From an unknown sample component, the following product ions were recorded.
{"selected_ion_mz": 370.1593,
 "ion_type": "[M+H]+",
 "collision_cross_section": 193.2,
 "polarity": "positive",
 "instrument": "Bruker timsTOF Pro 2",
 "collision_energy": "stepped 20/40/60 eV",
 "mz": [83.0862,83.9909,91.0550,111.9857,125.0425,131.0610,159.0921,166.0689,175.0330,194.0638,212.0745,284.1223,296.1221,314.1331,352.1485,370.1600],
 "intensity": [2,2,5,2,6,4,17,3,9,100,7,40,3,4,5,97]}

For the [M+H]+ case the neutral comes to 370.1593 - 1.0073 = 369.1520 Da.
The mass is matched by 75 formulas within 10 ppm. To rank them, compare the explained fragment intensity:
C20H23N3O2S +2.5 ppm, 100%
C12H19N9O5 +3.0 ppm, 95%
C17H21F2N3O4 +5.4 ppm, 95%
C10H21F2N9O2S +3.6 ppm, 94%
Assigning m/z 83.9909 as C3H2NS+ works for C20H23N3O2S; the same peak has no subformula in C12H19N9O5.
The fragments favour C20H23N3O2S (+2.5 ppm; RDBE 11).
So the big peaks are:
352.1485 C20H22N3OS+, loss of water (H2O)
284.1223 C16H18N3S+, loss of C4H6O2
194.0638 C10H12NOS+, loss of C10H12N2O
175.0330 C9H7N2S+, loss of C11H17NO2
159.0921 C10H11N2+, loss of C10H13NO2S
Portions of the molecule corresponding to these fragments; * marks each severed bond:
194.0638 *C(=O)c1csc(C2CCCCC2)n1
What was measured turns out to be CC1CN(C(=O)c2csc(C3CCCCC3)n2)c2ccccc2NC1=O, i.e. C20H23N3O2S.
